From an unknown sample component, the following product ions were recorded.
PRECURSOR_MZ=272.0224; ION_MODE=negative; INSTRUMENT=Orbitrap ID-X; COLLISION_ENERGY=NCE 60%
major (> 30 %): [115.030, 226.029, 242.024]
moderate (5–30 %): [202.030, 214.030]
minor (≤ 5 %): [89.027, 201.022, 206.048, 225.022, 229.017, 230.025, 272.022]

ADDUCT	[M-H]-
NEUTRAL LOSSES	NO (nitric oxide) to 242.024; NO2 (a nitro radical) to 226.029
FORMULA	C13H8ClN3O2
SMILES	O=[N+]([O-])c1ccc2nc(-c3ccc(Cl)cc3)[nH]c2c1
